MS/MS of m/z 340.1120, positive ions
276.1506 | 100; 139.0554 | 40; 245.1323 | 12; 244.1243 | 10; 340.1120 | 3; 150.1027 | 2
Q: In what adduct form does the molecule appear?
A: [M+H]+
Q: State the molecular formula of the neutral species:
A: C15H18FN3O3S
Q: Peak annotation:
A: 139.0554 C8H8FO+
Q: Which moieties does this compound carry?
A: sulfone; methoxy; benzene ring; aryl fluoride
Q: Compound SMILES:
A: COc1ccc(CS(=O)(=O)c2nnc3n2CCCCC3)cc1F
Q: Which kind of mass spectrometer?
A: Orbitrap ID-X
Q: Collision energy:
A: NCE 20
